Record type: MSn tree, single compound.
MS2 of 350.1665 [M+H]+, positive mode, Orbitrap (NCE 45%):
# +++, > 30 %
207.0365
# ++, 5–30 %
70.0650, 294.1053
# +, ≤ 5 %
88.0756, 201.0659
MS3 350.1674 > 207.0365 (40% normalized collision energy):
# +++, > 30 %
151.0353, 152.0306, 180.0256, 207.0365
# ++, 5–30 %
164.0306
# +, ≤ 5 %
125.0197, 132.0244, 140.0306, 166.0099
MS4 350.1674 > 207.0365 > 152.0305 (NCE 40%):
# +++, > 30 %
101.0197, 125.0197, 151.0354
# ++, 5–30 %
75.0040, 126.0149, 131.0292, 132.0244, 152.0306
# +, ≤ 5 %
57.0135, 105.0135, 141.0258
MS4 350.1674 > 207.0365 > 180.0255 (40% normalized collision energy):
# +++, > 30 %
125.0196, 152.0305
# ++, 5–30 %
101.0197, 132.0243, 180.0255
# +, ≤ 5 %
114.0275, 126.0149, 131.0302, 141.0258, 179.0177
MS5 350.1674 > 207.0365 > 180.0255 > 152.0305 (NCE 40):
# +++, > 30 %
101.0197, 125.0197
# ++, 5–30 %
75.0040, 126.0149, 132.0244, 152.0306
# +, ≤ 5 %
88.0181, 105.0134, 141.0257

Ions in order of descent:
C18H22F2N3O2+ -(C8H17NO)-> C10H5F2N2O+ -(C2HNO)-> C8H4F2N+
C18H22F2N3O2+ -(C8H17NO)-> C10H5F2N2O+ -(CHN)-> C9H4F2NO+ -(CO)-> C8H4F2N+
FORMULA	C18H21F2N3O2
SMILES	C(C)(C)(C)n1cc(C(=O)N2CC(C)(O)C2)c(-c2ccc(F)cc2F)n1
